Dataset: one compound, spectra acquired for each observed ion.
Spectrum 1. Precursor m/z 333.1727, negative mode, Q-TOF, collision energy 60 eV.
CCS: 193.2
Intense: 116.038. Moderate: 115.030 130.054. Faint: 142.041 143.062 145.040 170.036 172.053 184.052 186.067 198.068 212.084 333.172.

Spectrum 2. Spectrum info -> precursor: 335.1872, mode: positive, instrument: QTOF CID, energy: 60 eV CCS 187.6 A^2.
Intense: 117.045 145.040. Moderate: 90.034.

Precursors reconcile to 334.1800 from 333.1727 as [M-H]-, 334.1799 from 335.1872 as [M+H]+.
1. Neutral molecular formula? C20H22N4O
2. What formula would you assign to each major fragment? from the [M+H]+ precursor, 145.040 C8H5N2O+, 117.045 C7H5N2+
3. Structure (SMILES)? N1(C(=O)c2ccc3[nH]cnc3c2)CCN(c2cccc(C)c2C)CC1
